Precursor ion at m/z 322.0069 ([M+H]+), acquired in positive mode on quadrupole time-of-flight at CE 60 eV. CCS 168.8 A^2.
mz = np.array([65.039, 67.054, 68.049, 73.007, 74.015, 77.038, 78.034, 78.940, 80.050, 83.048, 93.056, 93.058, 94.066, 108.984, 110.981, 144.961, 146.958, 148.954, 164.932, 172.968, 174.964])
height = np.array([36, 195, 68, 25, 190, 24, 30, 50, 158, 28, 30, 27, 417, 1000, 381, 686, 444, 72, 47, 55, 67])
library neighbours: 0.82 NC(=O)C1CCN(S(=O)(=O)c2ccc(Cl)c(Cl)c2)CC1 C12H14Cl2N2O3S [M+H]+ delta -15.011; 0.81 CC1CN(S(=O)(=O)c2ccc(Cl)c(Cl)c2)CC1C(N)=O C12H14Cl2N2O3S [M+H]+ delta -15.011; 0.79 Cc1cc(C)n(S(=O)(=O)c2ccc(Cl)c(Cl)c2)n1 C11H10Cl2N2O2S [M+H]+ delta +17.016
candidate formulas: C12H13Cl2NO3S (+0.9 ppm), C10H15Cl2F2NS2 (+1.6 ppm), C18H8ClNOS (-5.9 ppm); 83 CHNOPSFCl formulas within 10 ppm
formula: C12H13Cl2NO3S
smiles: O=S(=O)(c1cc(Cl)cc(Cl)c1)N1CC(O)(C2CC2)C1
